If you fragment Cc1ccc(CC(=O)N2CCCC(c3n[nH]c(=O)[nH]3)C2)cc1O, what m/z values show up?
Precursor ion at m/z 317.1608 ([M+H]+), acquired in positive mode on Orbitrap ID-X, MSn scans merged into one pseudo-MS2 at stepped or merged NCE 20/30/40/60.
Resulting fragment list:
peak 317.161 273
peak 169.108 999
peak 140.082 726
peak 121.065 300
peak 116.045 97
peak 112.050 21
peak 103.054 30
peak 99.043 35
peak 98.035 247
peak 95.049 91
peak 91.054 25
peak 80.049 21
peak 77.039 35
peak 70.065 20
peak 55.029 94
peak 51.023 43
